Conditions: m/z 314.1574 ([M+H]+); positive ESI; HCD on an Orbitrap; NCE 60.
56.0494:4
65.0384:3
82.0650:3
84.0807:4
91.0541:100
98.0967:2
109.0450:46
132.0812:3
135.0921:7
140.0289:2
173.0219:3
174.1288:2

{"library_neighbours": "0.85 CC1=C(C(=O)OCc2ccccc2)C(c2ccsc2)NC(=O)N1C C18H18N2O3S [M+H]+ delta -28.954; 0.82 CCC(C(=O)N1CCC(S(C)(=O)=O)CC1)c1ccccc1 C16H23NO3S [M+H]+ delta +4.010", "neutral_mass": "313.1500", "candidate_formulas": "C19H23NOS (+0.3 ppm), C16H21F2NO3 (+3.7 ppm), C9H24N5O5P (-4.4 ppm), C10H24ClN5O4 (-5.0 ppm); 13 CHNOPSFCl formulas within 5 ppm", "formula": "C19H23NOS", "fragments": "91.0541 C7H7+; 84.0807 C5H10N+; 82.0650 C5H8N+; 56.0494 C3H6N+", "smiles": "CSc1ccc(OC2CCN(Cc3ccccc3)CC2)cc1"}
